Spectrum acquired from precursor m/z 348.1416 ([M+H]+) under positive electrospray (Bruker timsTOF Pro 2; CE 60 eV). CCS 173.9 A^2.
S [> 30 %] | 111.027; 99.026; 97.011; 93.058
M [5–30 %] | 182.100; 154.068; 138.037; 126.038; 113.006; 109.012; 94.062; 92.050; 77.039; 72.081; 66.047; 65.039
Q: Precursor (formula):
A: C14H26N3O3S2+
Q: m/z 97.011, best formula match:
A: C5H5S+
Q: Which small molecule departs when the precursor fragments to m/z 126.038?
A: C8H18N2O3S
Q: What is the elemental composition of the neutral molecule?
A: C14H25N3O3S2
Q: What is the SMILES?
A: CCN(CC)S(=O)(=O)c1ccc(CCNC(=O)NC(C)C)s1
Q: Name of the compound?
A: 1-{2-[5-(diethylsulfamoyl)thiophen-2-yl]ethyl}-3-(propan-2-yl)urea
